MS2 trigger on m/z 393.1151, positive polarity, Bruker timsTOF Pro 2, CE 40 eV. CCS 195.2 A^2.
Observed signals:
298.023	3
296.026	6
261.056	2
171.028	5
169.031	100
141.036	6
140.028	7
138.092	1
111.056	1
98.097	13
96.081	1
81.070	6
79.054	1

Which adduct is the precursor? [M+H]+
What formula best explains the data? C18H21ClN4O2S
Proposed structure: CN(C(=O)CSc1nnc(COc2ccccc2Cl)n1C)C1=CCCC1
